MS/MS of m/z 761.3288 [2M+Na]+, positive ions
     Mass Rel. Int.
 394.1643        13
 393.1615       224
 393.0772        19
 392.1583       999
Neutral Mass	369.1689
Formula	C20H23N3O4
Instrument	Bruker timsTOF Pro 2
Collision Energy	40 eV
Ccs	276.3
